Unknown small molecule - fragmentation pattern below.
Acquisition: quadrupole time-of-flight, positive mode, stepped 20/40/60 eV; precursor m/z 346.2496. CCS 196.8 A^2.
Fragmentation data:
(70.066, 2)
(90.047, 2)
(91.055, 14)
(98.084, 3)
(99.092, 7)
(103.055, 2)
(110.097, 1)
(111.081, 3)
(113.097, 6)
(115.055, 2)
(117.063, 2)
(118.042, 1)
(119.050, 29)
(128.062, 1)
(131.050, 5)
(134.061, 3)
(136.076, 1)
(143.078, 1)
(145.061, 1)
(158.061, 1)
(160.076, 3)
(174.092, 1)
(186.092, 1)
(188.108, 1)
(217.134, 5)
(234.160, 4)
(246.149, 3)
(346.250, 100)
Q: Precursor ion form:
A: [M+H]+
Q: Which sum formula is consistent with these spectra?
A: C20H31N3O2
Q: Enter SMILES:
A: C1(C)(C)OCCCC1NC(=O)c1cccc(CN2CCN(C)CC2)c1
